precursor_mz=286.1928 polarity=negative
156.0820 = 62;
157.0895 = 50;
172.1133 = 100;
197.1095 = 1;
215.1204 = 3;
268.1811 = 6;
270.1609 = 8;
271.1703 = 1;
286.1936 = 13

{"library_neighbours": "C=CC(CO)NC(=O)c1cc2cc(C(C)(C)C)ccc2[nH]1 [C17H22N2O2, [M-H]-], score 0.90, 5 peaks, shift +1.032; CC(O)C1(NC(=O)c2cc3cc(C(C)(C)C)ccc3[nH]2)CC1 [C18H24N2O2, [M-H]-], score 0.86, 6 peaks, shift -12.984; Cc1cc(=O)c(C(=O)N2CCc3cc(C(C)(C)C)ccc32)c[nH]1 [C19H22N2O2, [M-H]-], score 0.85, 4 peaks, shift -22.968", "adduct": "[M-H]-", "neutral_mass": "287.1998", "formula": "C17H25N3O", "precursor_ion": "C17H24N3O-", "rdbe": "7", "groups": "amide, primary amine, benzene ring, indole", "smiles": "CC(C)(CN)NC(=O)c1cc2cc(C(C)(C)C)ccc2[nH]1", "name": "N-(1-amino-2-methylpropan-2-yl)-5-tert-butyl-1H-indole-2-carboxamide", "instrument": "Bruker timsTOF Pro 2", "collision_energy": "40 eV", "ccs": "183.9"}
